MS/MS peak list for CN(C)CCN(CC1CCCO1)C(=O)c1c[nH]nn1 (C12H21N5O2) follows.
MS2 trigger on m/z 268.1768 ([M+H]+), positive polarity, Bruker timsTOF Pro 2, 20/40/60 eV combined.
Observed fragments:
x:85.065 | height:5 / x:96.020 | height:2 / x:139.062 | height:7 / x:223.120 | height:100 / x:268.178 | height:14
